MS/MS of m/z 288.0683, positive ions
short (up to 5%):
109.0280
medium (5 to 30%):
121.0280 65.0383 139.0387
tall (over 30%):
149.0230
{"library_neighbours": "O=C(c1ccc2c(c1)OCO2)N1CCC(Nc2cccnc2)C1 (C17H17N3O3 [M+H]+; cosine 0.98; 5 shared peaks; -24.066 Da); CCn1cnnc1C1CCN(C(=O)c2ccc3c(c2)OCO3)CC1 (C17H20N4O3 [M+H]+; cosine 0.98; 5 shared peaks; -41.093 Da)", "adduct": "[M+H-H2O]+", "neutral_mass": "305.0722", "formula": "C15H15NO4S", "fragments": "149.0230 C8H5O3+; 121.0280 C7H5O2+; 65.0383 C5H5+", "groups": "amide; alcohol; benzene ring; thiophene", "smiles": "c1cc(C(=O)NCC(C)(O)c2cccs2)cc2c1OCO2", "instrument": "Orbitrap ID-X", "collision_energy": "NCE 60%"}
